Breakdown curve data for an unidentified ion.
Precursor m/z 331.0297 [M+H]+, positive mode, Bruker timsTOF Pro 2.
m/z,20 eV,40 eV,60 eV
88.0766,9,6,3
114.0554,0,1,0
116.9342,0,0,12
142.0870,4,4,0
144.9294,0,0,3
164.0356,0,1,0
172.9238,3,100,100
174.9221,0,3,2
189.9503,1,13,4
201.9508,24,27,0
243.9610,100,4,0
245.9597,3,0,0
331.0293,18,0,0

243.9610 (C8H7BrNO3+) is most intense at low collision energy but is overtaken by 172.9238 (C5H2BrO2+) at high collision energy.
Formula	C12H15BrN2O4
Smiles	O=C(NCCC(=O)N1CCOCC1)c1ccc(Br)o1
Name	5-bromo-N-[3-(morpholin-4-yl)-3-oxopropyl]furan-2-carboxamide
